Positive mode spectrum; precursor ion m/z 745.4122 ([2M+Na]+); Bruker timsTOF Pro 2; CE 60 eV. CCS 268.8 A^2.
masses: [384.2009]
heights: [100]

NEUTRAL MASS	361.2114
FORMULA	C18H27N5O3
FRAGMENTS	384.2009 C18H27N5NaO3+
